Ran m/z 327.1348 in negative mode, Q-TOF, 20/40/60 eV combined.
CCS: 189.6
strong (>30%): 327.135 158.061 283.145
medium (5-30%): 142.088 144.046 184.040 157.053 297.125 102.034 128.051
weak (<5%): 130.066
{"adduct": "[M-H]-", "candidate_formulas": "C18H20N2O4 (-0.7 ppm), C11H20N8O2S (-2.8 ppm), C13H29ClN2OS2 (+3.3 ppm), C15H30Cl2OS (+8.0 ppm), C10H25ClN6O2S (-8.4 ppm); 51 CHNOPSFCl formulas within 10 ppm", "formula": "C18H20N2O4", "fragments": "283.145 C17H19N2O2-; 158.061 C10H8NO-; 142.088 C7H12NO2-", "smiles": "CC1CN(C(=O)Cn2ccc(=O)c3ccccc32)CC1(C)C(=O)O"}
